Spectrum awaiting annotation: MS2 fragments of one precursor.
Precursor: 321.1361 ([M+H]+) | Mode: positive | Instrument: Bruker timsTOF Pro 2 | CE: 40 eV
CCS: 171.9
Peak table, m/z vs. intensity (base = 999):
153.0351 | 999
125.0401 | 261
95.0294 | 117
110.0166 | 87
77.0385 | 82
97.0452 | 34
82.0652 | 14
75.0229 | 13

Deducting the [M+H]+ adduct from the precursor gives 321.1361 - 1.0073 = 320.1288 Da.
At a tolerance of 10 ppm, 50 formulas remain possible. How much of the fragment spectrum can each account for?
C15H17FN4O3 +1.1 ppm, 100%
C12H18F2N4O4 -2.5 ppm, 100%
C10H18ClFN8O +3.8 ppm, 100%
C13H22FN2O4P -4.1 ppm, 100%
C15H20ClF3N2 +6.6 ppm, 100%
No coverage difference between C15H17FN4O3 and C12H18F2N4O4 was observed; formula = C15H17FN4O3 (+1.1 ppm, RDBE 9).
The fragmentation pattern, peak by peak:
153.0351 C8H6FO2+, loss of C7H12N4O
125.0401 C7H6FO+, loss of C8H12N4O2
97.0452 C6H6F+, loss of C9H12N4O3
95.0294 C6H4F+, loss of C9H14N4O3
77.0385 C6H5+, loss of C9H13FN4O3; phenyl
Compound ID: 1-(2-fluoro-3-methoxybenzoyl)-3-[(1H-1,2,3-triazol-1-yl)methyl]pyrrolidin-3-ol; molecular formula C15H17FN4O3; SMILES c1cn(CC2(O)CCN(C(=O)c3cccc(OC)c3F)C2)nn1
